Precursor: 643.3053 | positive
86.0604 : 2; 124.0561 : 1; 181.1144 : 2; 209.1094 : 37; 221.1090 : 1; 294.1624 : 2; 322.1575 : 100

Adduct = [2M+H]+
Neutral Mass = 321.1489
Formula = C16H20FN3O3
Rdbe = 8
Smiles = CN(C(=O)C1CNCCO1)C1CCN(c2ccccc2F)C1=O
Name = N-[1-(2-fluorophenyl)-2-oxopyrrolidin-3-yl]-N-methylmorpholine-2-carboxamide
Instrument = Bruker timsTOF Pro 2
Collision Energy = 20/40/60 eV combined
Ccs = 237.6
